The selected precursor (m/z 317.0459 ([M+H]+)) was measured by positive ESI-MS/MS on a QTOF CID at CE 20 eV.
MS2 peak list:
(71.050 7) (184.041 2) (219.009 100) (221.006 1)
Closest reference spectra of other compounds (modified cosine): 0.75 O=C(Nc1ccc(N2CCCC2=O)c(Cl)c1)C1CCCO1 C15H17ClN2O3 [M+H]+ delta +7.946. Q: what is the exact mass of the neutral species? 316.0381. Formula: C13H14Cl2N2O3. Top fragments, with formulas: 219.009 C8H9Cl2N2O+, 71.050 C4H7O+. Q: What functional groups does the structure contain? amide, benzene ring, aryl chloride. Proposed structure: CC(=O)Nc1cc(Cl)c(NC(=O)C2CCCO2)c(Cl)c1.
